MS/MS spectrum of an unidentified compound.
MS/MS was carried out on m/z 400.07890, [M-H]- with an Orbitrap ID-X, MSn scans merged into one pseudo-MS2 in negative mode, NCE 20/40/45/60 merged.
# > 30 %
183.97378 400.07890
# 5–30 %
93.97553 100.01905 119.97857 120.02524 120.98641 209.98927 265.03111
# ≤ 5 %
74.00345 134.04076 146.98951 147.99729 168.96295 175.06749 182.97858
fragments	265.03111 C11H10ClN4S-, 209.98927 C8H5ClN3S-, 183.97378 C6H3ClN3S-, 120.02524 C7H3FN-, 100.01905 C7H2N-
formula	C19H17ClFN5S
smiles	N#Cc1cc(CN2CCC(Nc3ncnc4sc(Cl)cc34)CC2)ccc1F
